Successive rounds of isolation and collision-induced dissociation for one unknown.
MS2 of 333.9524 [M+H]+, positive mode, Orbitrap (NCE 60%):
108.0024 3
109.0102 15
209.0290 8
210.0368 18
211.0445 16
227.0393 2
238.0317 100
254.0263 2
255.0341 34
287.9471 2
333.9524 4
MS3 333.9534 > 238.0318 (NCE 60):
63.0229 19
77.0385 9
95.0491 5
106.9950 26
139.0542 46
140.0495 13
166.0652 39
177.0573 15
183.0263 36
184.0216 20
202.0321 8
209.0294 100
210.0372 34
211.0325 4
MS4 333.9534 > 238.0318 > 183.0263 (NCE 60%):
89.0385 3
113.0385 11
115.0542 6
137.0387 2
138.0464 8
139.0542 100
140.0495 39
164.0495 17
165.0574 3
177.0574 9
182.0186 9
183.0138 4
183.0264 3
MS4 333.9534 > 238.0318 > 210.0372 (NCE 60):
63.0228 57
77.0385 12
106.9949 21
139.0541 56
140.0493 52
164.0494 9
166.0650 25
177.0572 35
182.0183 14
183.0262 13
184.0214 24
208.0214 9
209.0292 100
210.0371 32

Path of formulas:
C14H9BrNO2S+ -(BrHO)-> C14H8NOS+ -(C2HNO)-> C12H7S+
C14H9BrNO2S+ -(BrHO)-> C14H8NOS+ -(CO)-> C13H8NS+
{"formula": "C14H8BrNO2S", "smiles": "O=C(O)c1ccc2nc(-c3ccccc3Br)sc2c1", "name": "2-(2-bromophenyl)-1,3-benzothiazole-6-carboxylic acid"}
